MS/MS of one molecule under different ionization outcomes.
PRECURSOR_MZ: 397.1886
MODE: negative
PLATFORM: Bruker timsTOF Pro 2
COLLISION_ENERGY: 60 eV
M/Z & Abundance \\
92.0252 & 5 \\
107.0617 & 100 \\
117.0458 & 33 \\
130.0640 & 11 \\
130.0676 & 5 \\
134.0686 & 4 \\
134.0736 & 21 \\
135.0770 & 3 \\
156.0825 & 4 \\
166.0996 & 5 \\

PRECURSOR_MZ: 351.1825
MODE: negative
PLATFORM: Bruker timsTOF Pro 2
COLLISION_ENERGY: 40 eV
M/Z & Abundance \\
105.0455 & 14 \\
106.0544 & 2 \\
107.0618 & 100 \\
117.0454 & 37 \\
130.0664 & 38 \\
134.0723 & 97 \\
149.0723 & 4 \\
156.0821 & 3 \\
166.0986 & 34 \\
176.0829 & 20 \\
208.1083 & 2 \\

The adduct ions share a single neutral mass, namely 352.1904 from 397.1886 as [M+HCOO]-; 352.1898 from 351.1825 as [M-H]-.
Formula	C20H24N4O2
Fragments	from the [M-H]- precursor, 166.0986 C8H12N3O-; 134.0723 C7H8N3-; 130.0664 C9H8N-; 117.0454 C7H5N2-; 107.0618 C6H7N2-
Smiles	C1(c2ncc[nH]2)CC(OC)CN1C(=O)CCc1c[nH]c2c(C)cccc12
